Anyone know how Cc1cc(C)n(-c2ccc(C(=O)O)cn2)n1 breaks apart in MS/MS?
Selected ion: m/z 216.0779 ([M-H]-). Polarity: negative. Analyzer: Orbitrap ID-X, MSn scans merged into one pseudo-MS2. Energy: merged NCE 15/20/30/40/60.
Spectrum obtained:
#1 {65.014, 27}
#2 {93.046, 4}
#3 {95.061, 84}
#4 {117.046, 15}
#5 {131.061, 4}
#6 {144.082, 3}
#7 {157.064, 3}
#8 {170.072, 2}
#9 {172.087, 100}
#10 {216.077, 22}
